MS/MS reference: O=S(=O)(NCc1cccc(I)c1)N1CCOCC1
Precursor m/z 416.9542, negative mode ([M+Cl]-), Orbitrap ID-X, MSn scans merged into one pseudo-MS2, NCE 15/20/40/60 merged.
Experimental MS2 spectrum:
|m/z|intensità|
|---|---|
|63.9619|69|
|64.9698|36|
|126.9044|999|
|380.9758|305|
